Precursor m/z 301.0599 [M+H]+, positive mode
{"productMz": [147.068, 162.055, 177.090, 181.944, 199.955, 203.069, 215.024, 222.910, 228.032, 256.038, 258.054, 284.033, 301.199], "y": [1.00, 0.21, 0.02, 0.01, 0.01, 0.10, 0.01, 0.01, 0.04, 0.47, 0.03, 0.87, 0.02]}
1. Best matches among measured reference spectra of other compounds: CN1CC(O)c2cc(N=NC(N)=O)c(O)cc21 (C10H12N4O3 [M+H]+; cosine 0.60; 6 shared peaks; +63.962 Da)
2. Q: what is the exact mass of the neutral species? 300.0528
3. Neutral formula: C10H12N4O5S
4. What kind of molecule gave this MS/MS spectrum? Organoheterocyclic compounds / Indoles and derivatives
5. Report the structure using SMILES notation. c1c(O)c(N=NC(N)=O)cc2c1N(C)C(S(=O)(=O)O)C2
6. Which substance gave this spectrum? Carbazochrome sulfonic acid
7. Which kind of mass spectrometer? Orbitrap ID-X
8. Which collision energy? NCE 20%
